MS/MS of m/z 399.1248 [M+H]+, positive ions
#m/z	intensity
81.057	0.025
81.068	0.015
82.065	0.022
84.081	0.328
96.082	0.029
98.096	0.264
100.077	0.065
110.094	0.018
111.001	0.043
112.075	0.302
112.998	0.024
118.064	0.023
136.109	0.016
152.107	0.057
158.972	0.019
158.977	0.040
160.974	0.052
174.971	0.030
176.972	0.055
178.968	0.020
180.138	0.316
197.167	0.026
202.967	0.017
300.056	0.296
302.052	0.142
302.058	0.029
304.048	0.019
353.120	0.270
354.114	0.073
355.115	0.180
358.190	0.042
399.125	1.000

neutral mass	398.1164
formula	C19H24Cl2N2O3
diagnostic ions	84.081 = tetrahydropyridinium (piperidine type)
smiles	O=C(O)C(c1cccc(Cl)c1Cl)N1CCC(CN2CCCCC2=O)CC1
instrument	Bruker timsTOF Pro 2
collision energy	20/40/60 eV combined
ccs	187.3
